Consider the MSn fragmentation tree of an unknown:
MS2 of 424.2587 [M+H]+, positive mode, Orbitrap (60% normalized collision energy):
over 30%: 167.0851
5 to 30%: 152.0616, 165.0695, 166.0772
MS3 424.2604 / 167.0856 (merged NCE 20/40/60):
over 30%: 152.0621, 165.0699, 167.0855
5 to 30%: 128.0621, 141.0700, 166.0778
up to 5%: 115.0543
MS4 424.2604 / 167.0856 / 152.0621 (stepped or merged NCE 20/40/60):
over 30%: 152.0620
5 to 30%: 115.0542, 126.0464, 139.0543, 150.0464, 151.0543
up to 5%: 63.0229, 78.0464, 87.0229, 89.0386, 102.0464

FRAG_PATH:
C25H34N3O3+, minus C12H23N3O3 gives C13H11+, minus CH3 gives C12H8+
What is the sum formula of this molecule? C25H33N3O3
Propose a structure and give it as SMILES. CCC(C)C(NC(=O)N1CCN(C(c2ccccc2)c2ccccc2)CC1)C(=O)OC
